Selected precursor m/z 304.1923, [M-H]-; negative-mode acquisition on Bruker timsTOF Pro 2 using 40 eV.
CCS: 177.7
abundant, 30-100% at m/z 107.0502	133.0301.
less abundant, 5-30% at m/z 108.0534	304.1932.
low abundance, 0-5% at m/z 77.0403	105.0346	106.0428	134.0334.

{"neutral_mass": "305.1991", "precursor_ion": "C18H26NO3-", "fragments": "133.0301 C8H5O2-; 107.0502 C7H7O-; 106.0428 C7H6O-", "formula": "C18H27NO3", "rdbe": "6", "groups": "amide, phenol, benzene ring", "smiles": "CC(C)(C)C1OCCCC1CNC(=O)Cc1ccccc1O"}
